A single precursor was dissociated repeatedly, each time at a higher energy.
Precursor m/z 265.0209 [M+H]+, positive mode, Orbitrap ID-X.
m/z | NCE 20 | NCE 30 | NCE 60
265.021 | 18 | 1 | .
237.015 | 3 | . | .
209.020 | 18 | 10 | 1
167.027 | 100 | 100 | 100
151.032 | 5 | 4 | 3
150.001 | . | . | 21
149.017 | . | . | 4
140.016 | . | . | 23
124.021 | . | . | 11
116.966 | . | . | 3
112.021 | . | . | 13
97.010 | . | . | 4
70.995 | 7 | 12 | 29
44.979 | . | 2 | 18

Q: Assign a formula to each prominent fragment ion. 167.027 C7H7N2OS+, 150.001 C7H4NOS+
Give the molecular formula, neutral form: C10H8N4OS2
Annotated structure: Cc1csc2c(=O)n(Cc3csnn3)cnc12
